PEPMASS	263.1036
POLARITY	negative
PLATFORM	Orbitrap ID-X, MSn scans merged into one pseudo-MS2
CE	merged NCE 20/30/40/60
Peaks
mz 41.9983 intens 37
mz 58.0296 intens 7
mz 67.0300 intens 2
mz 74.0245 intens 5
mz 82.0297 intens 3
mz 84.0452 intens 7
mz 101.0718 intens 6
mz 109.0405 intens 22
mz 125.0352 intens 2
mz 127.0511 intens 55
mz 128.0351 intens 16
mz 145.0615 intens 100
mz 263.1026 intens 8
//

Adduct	[M-H]-
Formula	C13H16N2O4
Fragments	145.0615 C5H9N2O3-, 127.0511 C5H7N2O2-, 41.9983 CNO-
Diagnostic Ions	74.0245 = glycinate; 41.9983 = cyanate
Rdbe	7
Np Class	Amino acids and Peptides > Small peptides > Dipeptides
Groups	carboxylic acid, amide, benzene ring
Smiles	NC(=O)CCC(NC(=O)Cc1ccccc1)C(=O)O
Name	Phenylacetylglutamine
Main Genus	Homo
